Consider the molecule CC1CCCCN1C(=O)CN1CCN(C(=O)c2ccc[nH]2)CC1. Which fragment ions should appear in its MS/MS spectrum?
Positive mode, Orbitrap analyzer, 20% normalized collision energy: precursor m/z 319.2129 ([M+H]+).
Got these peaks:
99.092 7 C5H11N2+
192.113 38 C10H14N3O+
226.192 100 C12H24N3O+
319.213 34 C17H27N4O2+
